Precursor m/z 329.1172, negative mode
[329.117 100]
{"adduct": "[M-H]-", "formula": "C17H19ClN4O", "instrument": "Orbitrap ID-X", "collision_energy": "NCE 20%"}
